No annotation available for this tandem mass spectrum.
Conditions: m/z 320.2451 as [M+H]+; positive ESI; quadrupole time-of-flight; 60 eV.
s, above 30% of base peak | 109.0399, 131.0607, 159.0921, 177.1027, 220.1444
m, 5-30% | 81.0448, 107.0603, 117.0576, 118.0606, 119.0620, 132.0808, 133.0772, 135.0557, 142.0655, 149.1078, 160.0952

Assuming [M+H]+, what neutral mass results? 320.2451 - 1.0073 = 319.2378 Da.
Exam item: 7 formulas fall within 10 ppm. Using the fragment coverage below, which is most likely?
C14H30FN5O2 -1.7 ppm, 18%
C17H29N5O +1.9 ppm, 86%
C15H34N3O2P -3.3 ppm, 15%
C17H37NS2 +3.4 ppm, 0%
C16H34ClN3O -3.8 ppm, 5%
C17H29N5O is favoured by the fragmentation data (+1.9 ppm; RDBE 6).
Proposed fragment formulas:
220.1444 C12H18N3O+, loss of C5H12N2
177.1027 C10H13N2O+, loss of C7H17N3
159.0921 C10H11N2+, loss of C7H19N3O
132.0808 C9H10N+, loss of C8H20N4O
131.0607 C8H7N2+, loss of C9H23N3O
119.0620 C7H7N2+, loss of C10H23N3O
117.0576 C8H7N+, loss of C9H23N4O
109.0399 C5H5N2O+, loss of C12H25N3
81.0448 C4H5N2+, loss of C13H25N3O
Taken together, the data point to O=C(NCCN1CCN(C)CC1)c1c[nH]nc1C1CCCCC1 (C17H29N5O).
Isomers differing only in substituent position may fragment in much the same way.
